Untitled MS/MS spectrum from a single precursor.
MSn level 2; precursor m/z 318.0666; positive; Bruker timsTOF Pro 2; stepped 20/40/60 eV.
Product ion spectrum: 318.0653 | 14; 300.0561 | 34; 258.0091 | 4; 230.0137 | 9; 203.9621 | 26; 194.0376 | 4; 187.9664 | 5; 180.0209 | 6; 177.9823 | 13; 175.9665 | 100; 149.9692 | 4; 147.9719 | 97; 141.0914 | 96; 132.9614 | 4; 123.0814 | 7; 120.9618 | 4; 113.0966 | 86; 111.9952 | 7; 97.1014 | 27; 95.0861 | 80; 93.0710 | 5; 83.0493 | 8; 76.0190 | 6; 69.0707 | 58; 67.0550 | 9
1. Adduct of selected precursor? [M+H]+
2. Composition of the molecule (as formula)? C14H17Cl2NO3
3. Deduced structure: Clc1cc(Cl)cc(NC(=O)C2CC(C)OC(C)C2)c1O
